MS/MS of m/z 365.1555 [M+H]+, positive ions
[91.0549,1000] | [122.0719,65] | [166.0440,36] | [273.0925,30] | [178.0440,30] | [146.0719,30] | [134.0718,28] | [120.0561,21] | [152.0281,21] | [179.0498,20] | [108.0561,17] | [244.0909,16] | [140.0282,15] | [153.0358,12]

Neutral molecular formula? C19H20N6S
Which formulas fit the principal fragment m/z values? 273.0925 C12H13N6S+, 178.0440 C8H8N3S+, 166.0440 C7H8N3S+, 122.0719 C6H8N3+, 91.0549 C7H7+
Are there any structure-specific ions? 91.0549 = benzyl/tropylium
Functional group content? thioether; benzene ring; piperazine
Title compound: 2-(benzylsulfanyl)-6-[4-(pyrazin-2-yl)piperazin-1-yl]pyrazine
What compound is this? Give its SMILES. c1ccc(CSc2cncc(N3CCN(c4cnccn4)CC3)n2)cc1
Instrument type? Bruker timsTOF Pro 2
Collision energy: 40 eV
CCS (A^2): 174.9
